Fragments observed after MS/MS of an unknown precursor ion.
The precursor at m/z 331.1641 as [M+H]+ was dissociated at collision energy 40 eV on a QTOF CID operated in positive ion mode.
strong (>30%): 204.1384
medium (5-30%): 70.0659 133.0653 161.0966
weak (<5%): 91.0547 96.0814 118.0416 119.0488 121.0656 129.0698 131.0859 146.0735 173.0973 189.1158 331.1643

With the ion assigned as [M+H]+, the free molecule has mass 331.1641 - 1.0073 = 330.1568.
Accurate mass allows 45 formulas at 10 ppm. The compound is C16H21F3N2O2 (+4.0 ppm, 6 rings plus double bonds).
Consistent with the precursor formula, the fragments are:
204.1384 C13H18NO+, loss of C3H4F3NO
161.0966 C11H13O+, loss of C5H9F3N2O
133.0653 C9H9O+, loss of C7H13F3N2O
91.0547 C7H7+, loss of C9H15F3N2O2; benzyl/tropylium
70.0659 C4H8N+, loss of C12H14F3NO2
These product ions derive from c1(C2CCN(CC(=O)NCC(F)(F)F)CC2)cccc(OC)c1, molecular formula C16H21F3N2O2.
